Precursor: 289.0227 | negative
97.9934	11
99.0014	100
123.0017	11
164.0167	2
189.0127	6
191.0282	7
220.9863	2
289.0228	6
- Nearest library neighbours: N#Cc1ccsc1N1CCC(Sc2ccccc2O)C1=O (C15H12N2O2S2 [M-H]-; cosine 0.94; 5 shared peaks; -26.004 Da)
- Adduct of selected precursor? [M-H]-
- Formula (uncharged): C12H10N4OS2
- Formula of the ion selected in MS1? C12H9N4OS2-
- SMILES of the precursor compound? S(c1ncc[nH]1)C1CCN(c2sccc2C#N)C1=O
- MS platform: Bruker timsTOF Pro 2
- Which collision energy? 20 eV
- Collision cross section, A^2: 173.0
